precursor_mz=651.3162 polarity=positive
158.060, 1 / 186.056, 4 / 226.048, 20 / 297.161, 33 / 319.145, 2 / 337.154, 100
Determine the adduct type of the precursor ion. [2M+Na]+. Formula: C18H22N2O3. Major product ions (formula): 186.056 C11H8NO2+. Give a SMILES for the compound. COc1nc(C(=O)N(CC(C)(C)O)C2CC2)cc2ccccc12. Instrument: Bruker timsTOF Pro 2. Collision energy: 60 eV. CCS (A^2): 246.8.
